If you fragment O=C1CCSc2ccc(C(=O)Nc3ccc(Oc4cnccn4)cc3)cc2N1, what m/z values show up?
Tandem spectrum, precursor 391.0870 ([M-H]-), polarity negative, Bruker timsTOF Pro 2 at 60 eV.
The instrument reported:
m/z (Th) = 94.997 95.025 106.029 106.996 109.012 120.999 122.007 124.023 134.024 136.022 144.045 148.994 150.002 163.009 177.025 178.034
Height = 0.281 0.161 0.095 0.148 0.105 0.389 0.418 0.120 0.386 0.138 0.084 0.474 1.000 0.129 0.194 0.502
annotation = - [C4H3N2O-] [C6H4NO-] [C6H3S-] [C6H5S-] [C6H3NS-] [C6H4NS-] [C6H6NS-] [C7H4NO2-] [C7H6NS-] - - [C7H4NOS-] - - [C9H8NOS-]
